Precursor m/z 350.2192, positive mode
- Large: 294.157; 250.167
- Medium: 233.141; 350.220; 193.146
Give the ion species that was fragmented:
[M+H]+
Possible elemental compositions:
C17H27N5O3 (+1.5 ppm), C15H29F2N5S (+2.1 ppm), C17H35NO2S2 (+2.9 ppm), C15H24FN9 (-5.6 ppm); 19 CHNOPSFCl formulas within 10 ppm
MolecularFormula:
C17H27N5O3
Which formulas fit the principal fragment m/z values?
294.157 C13H20N5O3+, 250.167 C12H20N5O+, 233.141 C12H17N4O+
Structural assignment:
CN1CCN(c2ccc(NC(=O)CNC(=O)OC(C)(C)C)nc2)CC1
Instrument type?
Bruker timsTOF Pro 2
Energy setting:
20 eV
CCS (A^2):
194.4
